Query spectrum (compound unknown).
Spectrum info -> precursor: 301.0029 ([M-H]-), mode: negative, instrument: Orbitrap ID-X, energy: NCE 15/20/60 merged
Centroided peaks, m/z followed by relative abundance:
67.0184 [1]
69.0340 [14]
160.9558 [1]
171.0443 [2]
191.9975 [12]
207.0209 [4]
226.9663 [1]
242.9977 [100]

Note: [M-H]- assumed; M = 301.0029 + 1.0073 = 302.0102 Da.
Of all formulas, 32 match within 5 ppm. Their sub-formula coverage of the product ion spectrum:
C7H13Cl2N4O3P -0.2 ppm, 100%
C6H9Cl2FN6O3 +1.5 ppm, 100%
C12H12ClO5P -3.0 ppm, 100%
C13H12Cl2O4 -3.6 ppm, 100%
Parsimony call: C13H12Cl2O4 (-3.6 ppm, RDBE 7) beats C12H12ClO5P, which covers the fragments equally but needs more heteroatom kinds.
Can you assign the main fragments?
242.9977 C11H9Cl2O2-, loss of C2H2O2
207.0209 C11H8ClO2-, loss of C2H3ClO2
191.9975 C10H5ClO2-, loss of C3H6ClO2
69.0340 C4H5O-, loss of C9H6Cl2O3
Annotation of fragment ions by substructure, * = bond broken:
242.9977 *Oc1ccc(C(=O)C(=C)CC)c(Cl)c1Cl
69.0340 *CC(=C)C(*)=O
What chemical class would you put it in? Benzenoids > Benzene and substituted derivatives > Phenoxyacetic acid derivatives
Identified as Ethacrynic acid (C13H12Cl2O4); SMILES: C=C(CC)C(=O)c1ccc(OCC(=O)O)c(Cl)c1Cl
